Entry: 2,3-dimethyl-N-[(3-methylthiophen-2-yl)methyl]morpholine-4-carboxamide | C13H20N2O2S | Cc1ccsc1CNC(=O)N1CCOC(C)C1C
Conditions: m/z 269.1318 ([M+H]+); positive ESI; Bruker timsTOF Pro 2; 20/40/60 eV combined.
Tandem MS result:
<pre>
70.029 25
72.044 9
77.038 4
86.060 12
88.039 3
111.027 45
113.024 3
116.106 2
142.087 100
143.086 3
171.114 4
</pre>
